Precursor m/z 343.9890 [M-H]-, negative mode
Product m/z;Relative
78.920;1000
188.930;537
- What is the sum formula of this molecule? C11H12BrN3O5
- Write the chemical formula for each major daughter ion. 188.930 C4H2BrN2O2-, 78.920 Br-
- Best-matching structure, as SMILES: O=C(O)C1CCCN1C(=O)Cn1cc(Br)c(=O)[nH]c1=O
- Which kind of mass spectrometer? Bruker timsTOF Pro 2
- Which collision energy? 60 eV
- CCS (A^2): 167.0
